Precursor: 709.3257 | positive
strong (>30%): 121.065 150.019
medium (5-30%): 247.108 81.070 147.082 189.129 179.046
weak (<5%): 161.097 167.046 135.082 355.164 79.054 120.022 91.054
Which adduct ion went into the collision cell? [2M+H]+
Suggest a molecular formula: C20H22N2O4
Annotate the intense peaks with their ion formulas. 247.108 C13H15N2O3+; 150.019 C7H4NO3+; 147.082 C10H11O+; 121.065 C8H9O+; 81.070 C6H9+
Which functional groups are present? amide, methoxy, nitro, benzene ring
Can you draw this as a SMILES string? O(C)c1ccc(C2CCCCCN2C(=O)c2ccc([N+](=O)[O-])cc2)cc1
Assigned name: 2-(4-methoxyphenyl)-1-(4-nitrobenzoyl)azepane
Which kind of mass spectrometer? Bruker timsTOF Pro 2
Which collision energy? 60 eV
CCS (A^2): 263.5
